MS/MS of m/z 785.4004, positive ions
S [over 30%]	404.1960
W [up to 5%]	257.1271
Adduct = [2M+Na]+
Formula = C22H27N3O3
Smiles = COc1cc(C(=O)N2CCN(C(=O)NCCc3ccccc3)CC2)ccc1C
Name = 4-(3-methoxy-4-methylbenzoyl)-N-(2-phenylethyl)piperazine-1-carboxamide
Instrument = Bruker timsTOF Pro 2
Collision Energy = 20/40/60 eV combined
Ccs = 275.6
